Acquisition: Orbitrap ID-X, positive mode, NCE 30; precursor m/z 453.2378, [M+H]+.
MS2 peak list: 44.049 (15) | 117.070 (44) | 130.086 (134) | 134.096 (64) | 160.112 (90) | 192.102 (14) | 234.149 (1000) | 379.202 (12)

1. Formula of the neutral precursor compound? C26H32N2O5
2. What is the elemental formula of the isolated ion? C26H33N2O5+
3. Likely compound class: Peptidomimetics / Peptoid-peptide hybrids
4. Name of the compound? Delapril
5. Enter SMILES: CCOC(=O)C(CCc1ccccc1)NC(C)C(=O)N(CC(=O)O)C1Cc2ccccc2C1
